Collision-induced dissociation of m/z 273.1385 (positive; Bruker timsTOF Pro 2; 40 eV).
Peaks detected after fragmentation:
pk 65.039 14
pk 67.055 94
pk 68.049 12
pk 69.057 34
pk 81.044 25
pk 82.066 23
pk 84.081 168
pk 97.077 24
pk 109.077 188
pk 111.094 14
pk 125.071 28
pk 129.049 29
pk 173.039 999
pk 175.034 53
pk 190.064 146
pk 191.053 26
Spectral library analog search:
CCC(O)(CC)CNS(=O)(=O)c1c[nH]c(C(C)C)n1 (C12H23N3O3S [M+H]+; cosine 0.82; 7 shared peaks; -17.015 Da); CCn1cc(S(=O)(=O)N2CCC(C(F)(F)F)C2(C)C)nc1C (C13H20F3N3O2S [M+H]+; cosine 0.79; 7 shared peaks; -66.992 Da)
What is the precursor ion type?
[M+H]+
What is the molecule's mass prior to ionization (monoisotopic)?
272.1307
Suggest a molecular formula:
C11H20N4O2S
Ion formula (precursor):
C11H21N4O2S+
Fragment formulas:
190.064 C6H12N3O2S+, 173.039 C6H9N2O2S+, 109.077 C6H9N2+, 84.081 C5H10N+, 69.057 C4H7N+, 67.055 C5H7+
Tentative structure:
CCn1cc(S(=O)(=O)NC(CN)C2CC2)nc1C
Annotated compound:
N-(2-amino-1-cyclopropylethyl)-1-ethyl-2-methyl-1H-imidazole-4-sulfonamide
